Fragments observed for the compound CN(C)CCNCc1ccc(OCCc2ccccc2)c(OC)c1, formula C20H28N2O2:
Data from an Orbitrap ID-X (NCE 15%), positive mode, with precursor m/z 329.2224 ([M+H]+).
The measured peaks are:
ABUNDANT:
241.1223 [C16H17O2+]; 105.0695 [C8H9+]
LESS ABUNDANT:
329.2226 [C20H29N2O2+]; 137.0594 [C8H9O2+]
